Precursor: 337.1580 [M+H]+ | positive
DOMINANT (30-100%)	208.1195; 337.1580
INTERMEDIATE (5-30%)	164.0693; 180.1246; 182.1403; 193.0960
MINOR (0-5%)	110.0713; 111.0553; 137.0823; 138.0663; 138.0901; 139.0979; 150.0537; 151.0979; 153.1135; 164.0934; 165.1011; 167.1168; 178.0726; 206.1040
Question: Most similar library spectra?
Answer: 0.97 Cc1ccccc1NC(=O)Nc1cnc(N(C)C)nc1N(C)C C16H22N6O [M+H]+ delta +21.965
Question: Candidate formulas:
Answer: C15H18F2N6O (-0.9 ppm), C20H20F4 (+1.8 ppm), C10H18F6N6 (+3.0 ppm), C14H22F2N2O5 (+3.1 ppm), C14H25FN2O4S (-3.5 ppm); 24 CHNOPSFCl formulas within 5 ppm
Question: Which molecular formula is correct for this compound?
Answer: C15H18F2N6O
Question: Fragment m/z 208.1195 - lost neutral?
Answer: C6H5F2N
Question: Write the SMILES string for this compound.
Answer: CN(C)c1ncc(NC(=O)Nc2cc(F)cc(F)c2)c(N(C)C)n1
Question: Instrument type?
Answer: Orbitrap ID-X
Question: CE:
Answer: merged NCE 20/30/45/60
